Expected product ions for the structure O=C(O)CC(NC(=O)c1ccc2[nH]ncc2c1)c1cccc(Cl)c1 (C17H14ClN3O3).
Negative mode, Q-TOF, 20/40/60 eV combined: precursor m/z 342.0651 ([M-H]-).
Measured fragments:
m/z|RelativeIntensity
117.0463|15
160.0521|100
181.0067|6
282.0442|9
298.0760|3
342.0650|99
CCS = 187.2
